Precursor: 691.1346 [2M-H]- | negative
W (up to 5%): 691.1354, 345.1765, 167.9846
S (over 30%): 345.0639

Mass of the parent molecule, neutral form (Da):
346.0711
Which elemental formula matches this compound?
C13H13F3N4O2S
From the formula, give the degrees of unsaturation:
8
Q: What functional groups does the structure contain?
alcohol; urea; benzene ring; trifluoromethyl
SMILES:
O=C(Nc1nnc(C(F)(F)F)s1)NC(CO)Cc1ccccc1
Which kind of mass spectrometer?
Bruker timsTOF Pro 2
CE:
20 eV
CCS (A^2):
243.9
